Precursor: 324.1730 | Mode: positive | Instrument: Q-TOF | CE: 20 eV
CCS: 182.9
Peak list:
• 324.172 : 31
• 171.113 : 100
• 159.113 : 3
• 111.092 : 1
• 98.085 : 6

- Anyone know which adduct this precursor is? [M+H]+
- State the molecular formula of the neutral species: C16H22FN3O3
- Assigned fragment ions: 171.113 C8H15N2O2+, 98.085 C5H10N2+
- Ring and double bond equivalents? 7
- Functional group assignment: ester; amide; methoxy; tertiary amine; benzene ring; piperazine; aryl fluoride
- Please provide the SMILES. COC(=O)CN1CCN(CCC(=O)Nc2cccc(F)c2)CC1
- Proper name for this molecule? methyl 2-(4-{2-[(3-fluorophenyl)carbamoyl]ethyl}piperazin-1-yl)acetate
